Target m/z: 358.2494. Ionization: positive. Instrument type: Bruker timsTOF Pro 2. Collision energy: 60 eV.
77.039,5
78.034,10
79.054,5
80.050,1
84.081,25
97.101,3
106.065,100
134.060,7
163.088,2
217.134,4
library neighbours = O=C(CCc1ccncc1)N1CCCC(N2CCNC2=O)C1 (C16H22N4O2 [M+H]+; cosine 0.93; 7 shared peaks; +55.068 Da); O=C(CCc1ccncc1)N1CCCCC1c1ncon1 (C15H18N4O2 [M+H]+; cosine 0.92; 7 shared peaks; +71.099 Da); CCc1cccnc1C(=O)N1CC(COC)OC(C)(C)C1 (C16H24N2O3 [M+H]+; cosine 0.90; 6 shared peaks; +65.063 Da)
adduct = [M+H]+
neutral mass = 357.2416
formula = C21H31N3O2
rdbe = 8
groups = amide; pyridine; piperidine
smiles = CCc1cccnc1C(=O)N1CCCC(NC(=O)CC2CCCCC2)C1
name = 2-cyclohexyl-N-[(3S)-1-(3-ethylpyridine-2-carbonyl)piperidin-3-yl]acetamide
